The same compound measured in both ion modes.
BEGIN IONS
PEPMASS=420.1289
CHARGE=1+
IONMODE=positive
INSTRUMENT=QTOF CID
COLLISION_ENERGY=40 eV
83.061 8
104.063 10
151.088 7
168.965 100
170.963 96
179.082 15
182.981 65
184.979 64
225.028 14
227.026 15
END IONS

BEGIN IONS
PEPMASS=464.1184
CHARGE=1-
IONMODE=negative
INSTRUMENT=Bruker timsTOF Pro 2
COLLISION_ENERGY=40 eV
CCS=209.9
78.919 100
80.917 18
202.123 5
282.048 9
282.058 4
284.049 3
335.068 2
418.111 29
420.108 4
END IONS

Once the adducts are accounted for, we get 419.1216 from 420.1289 as [M+H]+, 419.1202 from 464.1184 as [M+HCOO]-.
Composition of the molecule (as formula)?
C20H26BrN3O2
Fragment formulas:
from the [M+H]+ precursor, 225.028 C11H14Br+; 182.981 C8H8Br+; 179.082 C9H11N2O2+; 151.088 C8H11N2O+; 83.061 C4H7N2+
Can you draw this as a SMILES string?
CC(C)C(C)(NC(=O)CCCc1nc(C2CC2)no1)c1ccc(Br)cc1
What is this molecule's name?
N-[2-(4-bromophenyl)-3-methylbutan-2-yl]-4-(3-cyclopropyl-1,2,4-oxadiazol-5-yl)butanamide
